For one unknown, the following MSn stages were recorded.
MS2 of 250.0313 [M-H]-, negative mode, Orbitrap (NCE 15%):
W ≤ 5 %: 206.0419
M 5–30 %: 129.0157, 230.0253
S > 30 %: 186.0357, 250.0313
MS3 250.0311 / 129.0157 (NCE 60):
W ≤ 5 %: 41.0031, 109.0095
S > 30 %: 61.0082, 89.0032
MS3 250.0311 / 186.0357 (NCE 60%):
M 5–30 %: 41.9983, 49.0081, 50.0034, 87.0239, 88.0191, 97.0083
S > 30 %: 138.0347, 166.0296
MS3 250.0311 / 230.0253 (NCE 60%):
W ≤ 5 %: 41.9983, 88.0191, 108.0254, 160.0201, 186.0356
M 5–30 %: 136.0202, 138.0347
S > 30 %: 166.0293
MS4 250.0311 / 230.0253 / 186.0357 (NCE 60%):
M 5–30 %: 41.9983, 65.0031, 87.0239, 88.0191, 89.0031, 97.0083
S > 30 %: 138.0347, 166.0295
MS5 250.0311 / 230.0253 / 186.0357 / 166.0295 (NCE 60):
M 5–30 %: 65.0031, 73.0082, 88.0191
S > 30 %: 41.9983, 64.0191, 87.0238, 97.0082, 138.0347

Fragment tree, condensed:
C12H6F2NO3-, minus C6H3NO2 gives C6H3F2O-
C12H6F2NO3-, minus CHFO2 gives C11H5FNO-
C12H6F2NO3-, minus FH gives C12H5FNO3-, minus CO2 gives C11H5FNO-, minus FH gives C11H4NO-
{"formula": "C12H7F2NO3", "smiles": "O=C(O)c1ccnc(Oc2ccc(F)cc2F)c1"}
